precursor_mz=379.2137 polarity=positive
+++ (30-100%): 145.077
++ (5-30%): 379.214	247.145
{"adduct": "[M+H]+", "candidate_formulas": "C15H31F4N2O2P (+1.3 ppm), C22H26N4O2 (+2.2 ppm), C12H27FN10OS (-2.6 ppm), C11H26N10O5 (-6.2 ppm); 52 CHNOPSFCl formulas within 10 ppm", "formula": "C22H26N4O2", "fragments": "247.145 C14H19N2O2+; 145.077 C9H9N2+", "smiles": "COc1ccccc1NC(=O)C1CCN(Cc2cnc3c(C)cccn23)CC1", "instrument": "Bruker timsTOF Pro 2", "collision_energy": "20 eV", "ccs": "197.1"}
